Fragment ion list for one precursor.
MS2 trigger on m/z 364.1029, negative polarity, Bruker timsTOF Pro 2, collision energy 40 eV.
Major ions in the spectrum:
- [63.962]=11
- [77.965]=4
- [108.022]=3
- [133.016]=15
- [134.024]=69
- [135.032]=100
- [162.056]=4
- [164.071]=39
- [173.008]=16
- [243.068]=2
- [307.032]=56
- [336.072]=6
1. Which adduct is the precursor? [M-H]-
2. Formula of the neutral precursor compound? C18H20FNO4S
3. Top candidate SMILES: CCOc1ccc2c(c1)C(NS(=O)(=O)Cc1ccc(F)cc1)CCO2
